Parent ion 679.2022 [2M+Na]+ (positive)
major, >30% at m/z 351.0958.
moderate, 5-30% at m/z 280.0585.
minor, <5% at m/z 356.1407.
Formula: C17H16N2O5
Fragments: 351.0958 C17H16N2NaO5+, 280.0585 C14H11NNaO4+
Smiles: CN(CC(=O)O)C(=O)c1occc1CN1C(=O)Cc2ccccc21
Instrument: Bruker timsTOF Pro 2
Collision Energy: stepped 20/40/60 eV
Ccs: 250.4
